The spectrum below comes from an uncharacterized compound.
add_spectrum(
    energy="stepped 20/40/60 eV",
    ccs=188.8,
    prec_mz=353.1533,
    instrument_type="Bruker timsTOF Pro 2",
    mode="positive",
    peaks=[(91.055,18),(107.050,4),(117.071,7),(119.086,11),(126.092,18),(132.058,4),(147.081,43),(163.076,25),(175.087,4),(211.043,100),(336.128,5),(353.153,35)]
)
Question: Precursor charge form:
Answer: [M+H]+
Question: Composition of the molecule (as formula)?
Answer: C17H24N2O4S
Question: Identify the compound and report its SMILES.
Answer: CC1(C)Cc2cc(S(=O)(=O)NC3CCC(=O)NC3(C)C)ccc2O1
